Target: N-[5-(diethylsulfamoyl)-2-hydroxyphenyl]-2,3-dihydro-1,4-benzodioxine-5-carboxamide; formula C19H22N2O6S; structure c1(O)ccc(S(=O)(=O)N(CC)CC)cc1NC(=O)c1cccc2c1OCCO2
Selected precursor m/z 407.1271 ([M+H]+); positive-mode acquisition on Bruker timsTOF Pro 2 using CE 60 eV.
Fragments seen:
77.039		3
79.054		4
107.013		22
107.050		7
121.029		3
135.044		6
163.039		100
